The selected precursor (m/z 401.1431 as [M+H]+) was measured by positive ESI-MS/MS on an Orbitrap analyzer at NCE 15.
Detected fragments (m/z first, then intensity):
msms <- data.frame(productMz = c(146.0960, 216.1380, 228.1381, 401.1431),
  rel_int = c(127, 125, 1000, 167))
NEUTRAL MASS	400.1354
CANDIDATE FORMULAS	C22H22ClFN2O2 (+1.1 ppm), C11H23F2N8O2PS (-3.0 ppm), C22H24O5S (+3.4 ppm), C14H20N6O8 (+3.9 ppm), C25H21ClN2O (+4.0 ppm); 82 CHNOPSFCl formulas within 5 ppm
FORMULA	C22H22ClFN2O2
RDBE	12
NAME	2-CHLORO-N-[(1-CYCLOBUTANECARBONYL-1,2,3,4-TETRAHYDROQUINOLIN-6-YL)METHYL]-5-FLUOROBENZAMIDE
SMILES	O=C(NCc1ccc2c(c1)CCCN2C(=O)C1CCC1)c1cc(F)ccc1Cl
